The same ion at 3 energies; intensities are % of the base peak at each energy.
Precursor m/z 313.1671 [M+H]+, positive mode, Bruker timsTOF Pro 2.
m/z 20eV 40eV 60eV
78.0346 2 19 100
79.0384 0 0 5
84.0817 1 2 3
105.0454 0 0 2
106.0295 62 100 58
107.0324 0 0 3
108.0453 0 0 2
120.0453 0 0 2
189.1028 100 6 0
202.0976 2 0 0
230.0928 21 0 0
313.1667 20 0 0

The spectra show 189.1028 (C11H13N2O+) as the strongest signal at low energy, with 78.0346 (C5H4N+) taking its place at high energy.
Fragments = 189.1028 C11H13N2O+; 106.0295 C6H4NO+; 78.0346 C5H4N+
Formula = C17H20N4O2
Smiles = O=C(c1cccnc1)N1CCCCC1c1nnc(C2CCC2)o1
